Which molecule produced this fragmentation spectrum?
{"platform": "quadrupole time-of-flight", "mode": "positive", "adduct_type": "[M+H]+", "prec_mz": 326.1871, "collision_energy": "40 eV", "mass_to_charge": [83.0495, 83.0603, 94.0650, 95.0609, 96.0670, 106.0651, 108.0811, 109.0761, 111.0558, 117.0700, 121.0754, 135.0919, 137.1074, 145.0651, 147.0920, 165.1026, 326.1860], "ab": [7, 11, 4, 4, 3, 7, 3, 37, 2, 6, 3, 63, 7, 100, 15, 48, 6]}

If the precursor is [M+H]+, then M = 326.1871 - 1.0073 = 325.1798 Da.
formula_candidates=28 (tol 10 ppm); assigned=C19H23N3O2; error=+2.4 ppm; rdbe=10
Can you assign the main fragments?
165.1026 C9H13N2O+, loss of C10H11NO
147.0920 C9H11N2+, loss of C10H13NO2
145.0651 C10H9O+, loss of C9H15N3O
135.0919 C8H11N2+, loss of C11H13NO2
109.0761 C6H9N2+, loss of C13H15NO2
Verdict: c12ccc(C(=O)NC3CCOC(c4cncn4C)C3)cc1CCC2 (formula C19H23N3O2).
